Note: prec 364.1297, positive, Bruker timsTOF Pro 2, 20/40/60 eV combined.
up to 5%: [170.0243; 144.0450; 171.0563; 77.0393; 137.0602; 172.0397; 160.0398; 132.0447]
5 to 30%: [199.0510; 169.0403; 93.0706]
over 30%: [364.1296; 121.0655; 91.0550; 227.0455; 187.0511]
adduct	[M+H]+
formula	C20H17N3O4
rdbe	14
smiles	COc1ccccc1CNC(=O)Cn1cnc2c(oc3ccccc32)c1=O
